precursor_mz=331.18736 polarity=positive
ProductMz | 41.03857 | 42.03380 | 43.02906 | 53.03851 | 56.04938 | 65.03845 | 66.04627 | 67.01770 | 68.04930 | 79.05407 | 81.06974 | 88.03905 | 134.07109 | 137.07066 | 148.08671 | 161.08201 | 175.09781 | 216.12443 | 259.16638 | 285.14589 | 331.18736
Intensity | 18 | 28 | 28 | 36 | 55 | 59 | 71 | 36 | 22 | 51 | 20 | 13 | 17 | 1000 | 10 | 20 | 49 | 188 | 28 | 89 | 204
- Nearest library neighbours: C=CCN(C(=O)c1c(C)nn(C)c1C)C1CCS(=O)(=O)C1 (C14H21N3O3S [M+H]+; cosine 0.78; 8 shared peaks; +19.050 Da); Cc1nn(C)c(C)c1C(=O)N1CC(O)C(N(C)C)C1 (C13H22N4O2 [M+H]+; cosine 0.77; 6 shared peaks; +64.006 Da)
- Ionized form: [M+H]+
- Elemental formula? C16H22N6O2
- Which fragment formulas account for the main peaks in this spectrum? 285.14589 C14H17N6O+; 216.12443 C11H14N5+; 137.07066 C7H9N2O+
- SMILES: CC(=O)Nc1cnn(C2CCN(C(=O)c3c(C)nn(C)c3C)C2)c1
- Which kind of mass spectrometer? Orbitrap ID-X, MSn scans merged into one pseudo-MS2
- Energy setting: merged NCE 20/30/40/45/60
